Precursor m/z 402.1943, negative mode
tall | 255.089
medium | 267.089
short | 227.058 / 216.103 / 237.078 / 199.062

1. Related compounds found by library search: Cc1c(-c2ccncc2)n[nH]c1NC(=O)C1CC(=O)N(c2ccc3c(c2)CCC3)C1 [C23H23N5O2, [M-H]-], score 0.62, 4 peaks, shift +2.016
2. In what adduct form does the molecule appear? [M-H]-
3. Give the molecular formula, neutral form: C23H25N5O2
4. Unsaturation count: 14
5. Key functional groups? amide, lactam, benzene ring, pyridine, imidazole
6. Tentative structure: Cc1cc(C)c(N2CC(C(=O)NCc3ccnc(-n4ccnc4)c3)CC2=O)c(C)c1
7. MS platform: Orbitrap ID-X
8. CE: NCE 30%
